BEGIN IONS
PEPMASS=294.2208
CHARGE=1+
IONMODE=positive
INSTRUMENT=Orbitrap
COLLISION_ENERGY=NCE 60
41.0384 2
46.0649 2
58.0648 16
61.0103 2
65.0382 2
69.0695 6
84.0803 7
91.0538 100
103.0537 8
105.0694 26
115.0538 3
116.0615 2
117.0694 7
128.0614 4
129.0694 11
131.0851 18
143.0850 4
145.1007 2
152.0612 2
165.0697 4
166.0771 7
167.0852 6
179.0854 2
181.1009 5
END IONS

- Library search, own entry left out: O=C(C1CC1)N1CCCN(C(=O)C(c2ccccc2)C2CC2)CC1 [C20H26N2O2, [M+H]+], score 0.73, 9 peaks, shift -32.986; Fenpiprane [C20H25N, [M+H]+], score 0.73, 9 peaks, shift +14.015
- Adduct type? [M+H-H2O]+
- So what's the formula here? C21H29NO
- Identify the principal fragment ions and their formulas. 131.0851 C10H11+; 105.0694 C8H9+; 91.0538 C7H7+
- Motif-indicating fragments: 91.0538 = benzyl/tropylium, 58.0648 = dimethyliminium
- Which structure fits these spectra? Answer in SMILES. CN(C)CCCC(C)(O)C(Cc1ccccc1)c1ccccc1
